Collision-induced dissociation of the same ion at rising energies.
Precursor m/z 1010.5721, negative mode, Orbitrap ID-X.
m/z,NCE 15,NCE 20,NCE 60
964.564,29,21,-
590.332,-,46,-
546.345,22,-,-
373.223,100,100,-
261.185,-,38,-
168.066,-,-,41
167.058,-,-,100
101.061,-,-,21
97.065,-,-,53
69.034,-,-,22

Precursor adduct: [M+HCOO]-. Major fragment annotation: 964.564 C52H78N5O12-. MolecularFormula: C52H79N5O12. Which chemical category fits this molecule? Phenylpropanoids and polyketides > Macrolide lactams. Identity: Zotarolimus. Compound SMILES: COC1CC2CCC(C)C(O)(O2)C(=O)C(=O)N2CCCCC2C(=O)OC(C(C)CC2CCC(n3cnnn3)C(OC)C2)CC(=O)C(C)C=C(C)C(O)C(OC)C(=O)C(C)CC(C)C=CC=CC=C1C.
